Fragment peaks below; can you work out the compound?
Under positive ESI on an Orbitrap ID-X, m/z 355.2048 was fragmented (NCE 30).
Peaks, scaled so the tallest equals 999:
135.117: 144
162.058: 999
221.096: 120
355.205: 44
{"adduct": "[M+H]+", "precursor_ion": "C18H31N2O3S+", "formula": "C18H30N2O3S", "groups": "amide, sulfone, tertiary amine", "smiles": "CN(CC(=O)N(C)C1C2CC3CC(C2)CC1C3)C1CCS(=O)(=O)C1"}
